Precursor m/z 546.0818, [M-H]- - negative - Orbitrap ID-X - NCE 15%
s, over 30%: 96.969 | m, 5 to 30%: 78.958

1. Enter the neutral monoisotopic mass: 547.0891
2. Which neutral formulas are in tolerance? C23H20F2N5O5PS (0.0 ppm), C20H25ClF3NO9S (0.0 ppm), C18H21F4N3O10S (+1.3 ppm), C16H27Cl2F4N5O3S2 (+4.1 ppm), C19H31ClNO9PS2 (+4.5 ppm); 332 CHNOPSFCl formulas within 5 ppm
3. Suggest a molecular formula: C23H20F2N5O5PS
4. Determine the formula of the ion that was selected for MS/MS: C23H19F2N5O5PS-
5. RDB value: 16
6. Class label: Benzenoids > Benzene and substituted derivatives > Phenylpropanes
7. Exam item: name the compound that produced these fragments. Fosravuconazole
8. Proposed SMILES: c1sc(C(C)C(Cn2cncn2)(OCOP(=O)(O)O)c2ccc(F)cc2F)nc1-c1ccc(C#N)cc1
